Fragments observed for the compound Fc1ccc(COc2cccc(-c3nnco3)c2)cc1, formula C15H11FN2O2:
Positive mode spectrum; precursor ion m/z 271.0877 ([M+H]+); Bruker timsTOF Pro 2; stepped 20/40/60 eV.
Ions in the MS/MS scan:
83.0296:11
92.0260:21 = C6H4O+
109.0453:100 = C7H6F+
134.0482:30
147.0566:4
152.0624:2 = C12H8+
153.0702:3 = C12H9+
162.0430:14 = C8H6N2O2+
173.0769:2 = C12H10F+
175.0507:3 = C9H7N2O2+
183.0609:2 = C13H8F+
229.0664:6
251.0818:3 = C15H11N2O2+
271.0883:51 = C15H12FN2O2+
